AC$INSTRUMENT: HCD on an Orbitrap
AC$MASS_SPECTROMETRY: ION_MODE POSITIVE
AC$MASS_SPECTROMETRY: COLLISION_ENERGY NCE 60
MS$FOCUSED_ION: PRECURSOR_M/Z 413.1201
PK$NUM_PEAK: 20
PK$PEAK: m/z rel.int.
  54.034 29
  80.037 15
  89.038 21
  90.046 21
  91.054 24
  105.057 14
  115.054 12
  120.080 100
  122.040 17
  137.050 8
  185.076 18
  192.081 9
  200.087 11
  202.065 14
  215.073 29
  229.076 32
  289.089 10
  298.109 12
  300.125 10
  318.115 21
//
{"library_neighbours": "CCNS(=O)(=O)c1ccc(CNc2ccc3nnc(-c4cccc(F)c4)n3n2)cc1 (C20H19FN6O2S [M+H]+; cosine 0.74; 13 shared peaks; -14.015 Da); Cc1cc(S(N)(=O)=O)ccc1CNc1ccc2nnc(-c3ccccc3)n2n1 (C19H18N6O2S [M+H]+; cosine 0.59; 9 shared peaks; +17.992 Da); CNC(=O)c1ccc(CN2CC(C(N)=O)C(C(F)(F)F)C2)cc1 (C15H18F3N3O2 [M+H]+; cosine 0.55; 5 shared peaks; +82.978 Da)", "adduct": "[M+H]+", "candidate_formulas": "C10H26ClN4O9P (+0.6 ppm), C24H22F2S2 (-0.7 ppm), C14H28F3O4PS2 (+2.3 ppm), C19H17FN6O2S (+2.5 ppm); 114 CHNOPSFCl formulas within 5 ppm", "formula": "C19H17FN6O2S", "fragments": "215.073 C11H8FN4+; 91.054 C7H7+; 89.038 C7H5+", "diagnostic_ions": "91.054 = benzyl/tropylium", "smiles": "CNS(=O)(=O)c1ccc(CNc2ccc3nnc(-c4ccccc4F)n3n2)cc1"}
